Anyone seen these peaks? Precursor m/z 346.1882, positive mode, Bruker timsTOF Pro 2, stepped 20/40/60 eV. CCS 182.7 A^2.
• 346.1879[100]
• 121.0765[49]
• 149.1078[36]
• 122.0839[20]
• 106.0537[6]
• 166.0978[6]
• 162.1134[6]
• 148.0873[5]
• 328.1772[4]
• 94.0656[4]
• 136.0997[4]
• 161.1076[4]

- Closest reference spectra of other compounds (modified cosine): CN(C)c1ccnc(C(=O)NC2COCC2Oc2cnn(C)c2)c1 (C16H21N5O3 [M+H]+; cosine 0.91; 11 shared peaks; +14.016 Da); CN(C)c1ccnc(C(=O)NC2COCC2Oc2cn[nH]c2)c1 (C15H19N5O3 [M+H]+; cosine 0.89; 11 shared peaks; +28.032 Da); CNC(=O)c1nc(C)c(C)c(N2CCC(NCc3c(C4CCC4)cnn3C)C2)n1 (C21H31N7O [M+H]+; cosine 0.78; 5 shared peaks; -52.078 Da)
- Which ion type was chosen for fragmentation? [M+H]+
- Possible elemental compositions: C14H24FN5O4 (-0.9 ppm), C17H23N5O3 (+2.4 ppm), C11H25F2N5O5 (-4.2 ppm), C22H23N3O (-9.2 ppm); 36 CHNOPSFCl formulas within 10 ppm
- What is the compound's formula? C17H23N5O3
- Key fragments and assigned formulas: 328.1772 C17H22N5O2+; 166.0978 C8H12N3O+; 149.1078 C9H13N2+; 148.0873 C8H10N3+; 136.0997 C8H12N2+; 122.0839 C7H10N2+; 121.0765 C7H9N2+; 106.0537 C6H6N2+
- Neutral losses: H2O (water) to 328.1772
- What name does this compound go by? 4-(dimethylamino)-N-[(3S,4S)-4-[(1-ethyl-1H-pyrazol-4-yl)oxy]oxolan-3-yl]pyridine-2-carboxamide
- SMILES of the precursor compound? CCn1cc(OC2COCC2NC(=O)c2cc(N(C)C)ccn2)cn1
